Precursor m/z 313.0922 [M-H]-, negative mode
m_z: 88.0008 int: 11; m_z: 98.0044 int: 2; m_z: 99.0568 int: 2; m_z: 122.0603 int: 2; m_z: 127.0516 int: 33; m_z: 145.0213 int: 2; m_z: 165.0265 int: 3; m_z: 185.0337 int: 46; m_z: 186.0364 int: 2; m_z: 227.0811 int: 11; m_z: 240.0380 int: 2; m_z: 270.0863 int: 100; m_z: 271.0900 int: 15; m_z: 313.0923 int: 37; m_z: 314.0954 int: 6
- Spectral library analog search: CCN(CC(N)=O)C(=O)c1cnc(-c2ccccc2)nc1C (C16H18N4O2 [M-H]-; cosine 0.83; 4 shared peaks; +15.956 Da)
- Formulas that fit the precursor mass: C13H13F3N4O2 (+1.3 ppm), C14H18O8 (-2.2 ppm), C12H18ClF3N2O2 (-4.5 ppm), C16H20F2S2 (+6.5 ppm); 55 CHNOPSFCl formulas within 10 ppm
- Neutral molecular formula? C13H13F3N4O2
- What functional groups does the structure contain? amide, pyridine, imidazole, trifluoromethyl
- Which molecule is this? (2R)-2-{[2-(trifluoromethyl)imidazo[1,2-a]pyridin-6-yl]formamido}butanamide
- SMILES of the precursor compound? CCC(NC(=O)c1ccc2nc(C(F)(F)F)cn2c1)C(N)=O
- MS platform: Bruker timsTOF Pro 2
- Energy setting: 20/40/60 eV combined
- Collision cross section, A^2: 169.0
